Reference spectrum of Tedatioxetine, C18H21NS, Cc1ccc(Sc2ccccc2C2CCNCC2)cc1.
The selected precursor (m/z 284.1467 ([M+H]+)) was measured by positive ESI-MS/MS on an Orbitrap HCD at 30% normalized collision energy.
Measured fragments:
m/z: 56.049 | int: 4
m/z: 84.081 | int: 22
m/z: 91.054 | int: 13
m/z: 115.054 | int: 10
m/z: 116.062 | int: 10
m/z: 123.026 | int: 7
m/z: 129.070 | int: 4
m/z: 143.086 | int: 11
m/z: 144.093 | int: 12
m/z: 147.026 | int: 15
m/z: 163.058 | int: 6
m/z: 211.058 | int: 6
m/z: 239.089 | int: 27
m/z: 255.120 | int: 19
m/z: 267.121 | int: 100
m/z: 284.147 | int: 58
